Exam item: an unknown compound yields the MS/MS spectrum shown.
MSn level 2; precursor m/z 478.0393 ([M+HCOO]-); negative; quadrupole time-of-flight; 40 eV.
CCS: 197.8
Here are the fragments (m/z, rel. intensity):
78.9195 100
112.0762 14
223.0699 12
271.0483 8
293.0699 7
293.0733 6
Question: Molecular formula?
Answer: C17H16BrF4N3O
Question: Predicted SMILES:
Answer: CC(=O)NC1CCN(c2cc(C(F)(F)F)nc3c(F)cc(Br)cc23)CC1
